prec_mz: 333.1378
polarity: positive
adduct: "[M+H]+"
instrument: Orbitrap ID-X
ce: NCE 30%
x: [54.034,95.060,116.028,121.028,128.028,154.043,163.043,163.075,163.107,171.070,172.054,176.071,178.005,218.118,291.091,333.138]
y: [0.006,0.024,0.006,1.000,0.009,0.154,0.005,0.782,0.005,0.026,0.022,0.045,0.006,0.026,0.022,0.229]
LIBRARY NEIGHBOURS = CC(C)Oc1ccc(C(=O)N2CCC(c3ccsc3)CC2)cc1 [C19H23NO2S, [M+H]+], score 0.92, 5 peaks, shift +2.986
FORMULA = C16H20N4O2S
PRECURSOR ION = C16H21N4O2S+
SMILES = Cc1nnc(N2CC(NC(=O)c3ccc(OC(C)C)cc3)C2)s1
